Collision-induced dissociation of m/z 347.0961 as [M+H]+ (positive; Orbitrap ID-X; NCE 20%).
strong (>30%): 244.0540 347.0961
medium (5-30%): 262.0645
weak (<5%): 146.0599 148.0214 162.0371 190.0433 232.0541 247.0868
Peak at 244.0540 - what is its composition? C12H10N3OS+. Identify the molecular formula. C19H14N4OS. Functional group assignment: thioether; benzene ring; furan. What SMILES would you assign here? Cc1c(-c2nnc3n2N=C(c2ccccc2)CS3)oc2ccccc12.
